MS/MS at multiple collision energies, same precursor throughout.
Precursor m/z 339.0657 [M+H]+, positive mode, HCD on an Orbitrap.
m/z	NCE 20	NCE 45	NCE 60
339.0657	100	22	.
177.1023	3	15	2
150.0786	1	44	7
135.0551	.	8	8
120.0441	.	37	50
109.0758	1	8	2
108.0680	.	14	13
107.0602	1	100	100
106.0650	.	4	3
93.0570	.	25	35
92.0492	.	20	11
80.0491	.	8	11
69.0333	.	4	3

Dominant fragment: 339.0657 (C16H17Cl2N2O2+) at low energy, 107.0602 (C6H7N2+) at high energy.
Fragments: 177.1023 C10H13N2O+; 150.0786 C8H10N2O+; 120.0441 C7H6NO+; 108.0680 C6H8N2+; 107.0602 C6H7N2+; 93.0570 C6H7N+; 92.0492 C6H6N+; 80.0491 C5H6N+
Formula: C16H16Cl2N2O2
Smiles: O=C(CCCOc1ccc(Cl)cc1Cl)NCc1ccncc1
